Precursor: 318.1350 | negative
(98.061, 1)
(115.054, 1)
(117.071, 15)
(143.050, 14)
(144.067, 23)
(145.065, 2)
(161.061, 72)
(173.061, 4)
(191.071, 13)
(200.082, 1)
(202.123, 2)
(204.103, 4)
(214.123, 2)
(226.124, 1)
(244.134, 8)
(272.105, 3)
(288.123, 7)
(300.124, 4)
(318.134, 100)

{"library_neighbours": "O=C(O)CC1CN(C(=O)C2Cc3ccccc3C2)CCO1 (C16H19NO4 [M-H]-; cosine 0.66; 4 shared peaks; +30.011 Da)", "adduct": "[M-H]-", "neutral_mass": "319.1420", "formula": "C17H21NO5", "fragments": "161.061 C10H9O2-; 144.067 C6H10NO3-; 117.071 C9H9-", "smiles": "O=C(O)CC1CN(C(=O)CC2OCCc3ccccc32)CCO1", "instrument": "Bruker timsTOF Pro 2", "collision_energy": "stepped 20/40/60 eV", "ccs": "183.4"}
